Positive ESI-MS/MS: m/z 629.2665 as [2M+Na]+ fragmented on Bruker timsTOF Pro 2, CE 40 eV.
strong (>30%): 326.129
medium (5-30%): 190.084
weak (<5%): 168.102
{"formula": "C16H18FN3O2", "groups": "amide; benzene ring; aryl fluoride", "smiles": "CN(C(=O)CCc1nc(-c2ccc(F)cc2)no1)C1CCC1"}
